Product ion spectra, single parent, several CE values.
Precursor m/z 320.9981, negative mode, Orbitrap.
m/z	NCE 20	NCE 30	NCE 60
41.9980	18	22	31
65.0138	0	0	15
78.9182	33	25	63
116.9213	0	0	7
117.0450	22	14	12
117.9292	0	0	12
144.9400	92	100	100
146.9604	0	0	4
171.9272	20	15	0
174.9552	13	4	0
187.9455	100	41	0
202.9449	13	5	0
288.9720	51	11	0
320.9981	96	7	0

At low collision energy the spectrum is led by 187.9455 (C4H3BrN3O-); at high energy, 144.9400 (C3H2BrN2-) takes over.
Adduct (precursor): [M-H]-
Peak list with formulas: 288.9720 C11H6BrN4O-; 187.9455 C4H3BrN3O-; 171.9272 C4HBrN2O-; 144.9400 C3H2BrN2-; 117.0450 C7H5N2-; 78.9182 Br-; 65.0138 C3HN2-; 41.9980 CNO-
Empirical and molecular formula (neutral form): C12H11BrN4O2
Proposed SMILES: COc1ccccc1C=NNC(=O)c1[nH]ncc1Br
